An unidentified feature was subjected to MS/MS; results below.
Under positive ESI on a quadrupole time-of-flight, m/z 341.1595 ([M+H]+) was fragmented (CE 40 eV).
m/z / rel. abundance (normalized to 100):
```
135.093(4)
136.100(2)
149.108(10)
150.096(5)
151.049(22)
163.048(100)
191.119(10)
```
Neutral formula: C16H19F3N4O. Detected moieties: amide; aniline nitrogen; benzene ring; imidazole; trifluoromethyl. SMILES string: c1cnc(CNc2ccc(C)c(NC(C)=O)c2C)n1CC(F)(F)F. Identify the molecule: N-[2,6-dimethyl-3-({[1-(2,2,2-trifluoroethyl)-1H-imidazol-2-yl]methyl}amino)phenyl]acetamide.
